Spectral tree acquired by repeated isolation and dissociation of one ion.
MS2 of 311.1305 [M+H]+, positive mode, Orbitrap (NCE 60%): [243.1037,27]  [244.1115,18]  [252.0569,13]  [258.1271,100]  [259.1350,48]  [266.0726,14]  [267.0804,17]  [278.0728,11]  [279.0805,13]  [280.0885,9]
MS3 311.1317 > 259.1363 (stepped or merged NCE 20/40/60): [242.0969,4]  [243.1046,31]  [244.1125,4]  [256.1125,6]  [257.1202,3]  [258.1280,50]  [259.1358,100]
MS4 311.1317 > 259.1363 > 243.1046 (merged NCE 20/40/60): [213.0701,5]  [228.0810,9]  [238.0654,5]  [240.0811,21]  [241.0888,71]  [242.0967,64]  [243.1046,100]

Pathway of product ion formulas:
C19H20ClN2+ -(ClH3N)-> C19H17N+ -(CH4)-> C18H13N+
Formula: C19H19ClN2
Class: Organoheterocyclic compounds > Benzocycloheptapyridines
Smiles: Clc1ccc2c(c1)CCc1cccnc1C2=C1CCNCC1
Name: Desloratadine
